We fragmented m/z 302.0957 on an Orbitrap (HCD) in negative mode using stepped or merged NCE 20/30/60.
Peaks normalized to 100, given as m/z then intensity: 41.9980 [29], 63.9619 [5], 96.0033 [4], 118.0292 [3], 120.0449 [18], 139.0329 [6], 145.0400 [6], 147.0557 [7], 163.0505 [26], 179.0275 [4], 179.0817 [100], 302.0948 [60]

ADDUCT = [M-H]-
FORMULA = C15H17N3O2S
SMILES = COc1ccccc1NCC(=O)NN=Cc1sccc1C
